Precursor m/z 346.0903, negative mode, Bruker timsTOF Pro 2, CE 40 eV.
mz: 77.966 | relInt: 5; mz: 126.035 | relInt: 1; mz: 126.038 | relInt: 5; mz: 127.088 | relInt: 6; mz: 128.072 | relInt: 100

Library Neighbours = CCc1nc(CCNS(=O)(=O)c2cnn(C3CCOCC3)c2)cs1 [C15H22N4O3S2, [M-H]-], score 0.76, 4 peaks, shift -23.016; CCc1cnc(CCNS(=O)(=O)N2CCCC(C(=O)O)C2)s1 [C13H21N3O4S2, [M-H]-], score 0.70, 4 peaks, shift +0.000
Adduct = [M-H]-
Candidate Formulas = C13H21N3O4S2 (+0.7 ppm), C14H14FN7OS (+3.2 ppm), C13H16ClF2N5O2 (+4.4 ppm); 84 CHNOPSFCl formulas within 10 ppm
Formula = C13H21N3O4S2
Precursor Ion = C13H20N3O4S2-
Groups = carboxylic acid; sulfonamide; piperidine; thiazole
Smiles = CCc1cnc(CCNS(=O)(=O)N2CCC(C(=O)O)CC2)s1
